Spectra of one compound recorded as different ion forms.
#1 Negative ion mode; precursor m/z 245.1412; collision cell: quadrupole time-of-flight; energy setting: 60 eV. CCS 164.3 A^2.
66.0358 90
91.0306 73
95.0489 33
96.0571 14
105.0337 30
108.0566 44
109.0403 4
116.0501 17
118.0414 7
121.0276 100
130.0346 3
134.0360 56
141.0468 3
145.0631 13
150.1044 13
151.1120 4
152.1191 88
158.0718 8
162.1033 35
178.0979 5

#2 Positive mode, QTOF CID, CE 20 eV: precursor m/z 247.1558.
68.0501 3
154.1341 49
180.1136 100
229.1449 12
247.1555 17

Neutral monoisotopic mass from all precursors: 246.1485 from 245.1412 as [M-H]-, 246.1485 from 247.1558 as [M+H]+.
Q: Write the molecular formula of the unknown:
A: C13H18N4O
Q: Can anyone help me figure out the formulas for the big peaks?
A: from the [M-H]- precursor, 152.1191 C8H14N3-; 134.0360 C6H4N3O-; 121.0276 C5H3N3O-; 91.0306 C5H3N2-; 66.0358 C4H4N-
Q: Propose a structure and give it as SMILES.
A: CC(C)CCc1cc(NC(=O)c2ccc[nH]2)[nH]n1
